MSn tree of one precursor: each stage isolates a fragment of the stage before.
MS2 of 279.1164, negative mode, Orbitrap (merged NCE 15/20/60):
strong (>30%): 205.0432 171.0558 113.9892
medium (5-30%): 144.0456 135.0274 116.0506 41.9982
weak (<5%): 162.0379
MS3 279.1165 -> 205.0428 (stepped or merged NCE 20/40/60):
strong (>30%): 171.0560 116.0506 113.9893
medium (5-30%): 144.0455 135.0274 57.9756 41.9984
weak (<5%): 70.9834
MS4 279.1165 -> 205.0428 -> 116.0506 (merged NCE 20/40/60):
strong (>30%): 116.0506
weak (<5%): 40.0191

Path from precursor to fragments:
C14H19N2O2S- -(C4H10O)-> C10H9N2OS- -(C2H3NOS)-> C8H6N-
Adduct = [M-H]-
Formula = C14H20N2O2S
Smiles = CC(C)(C)OC(=O)NC(Cc1ccccc1)C(N)=S
